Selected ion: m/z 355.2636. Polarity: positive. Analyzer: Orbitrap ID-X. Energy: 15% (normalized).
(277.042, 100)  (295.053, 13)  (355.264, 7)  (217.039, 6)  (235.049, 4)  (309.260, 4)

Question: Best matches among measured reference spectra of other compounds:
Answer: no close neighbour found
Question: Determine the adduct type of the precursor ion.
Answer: [M+H-2H2O]+
Question: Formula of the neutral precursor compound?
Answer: C24H38O4
Question: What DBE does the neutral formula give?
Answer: 6
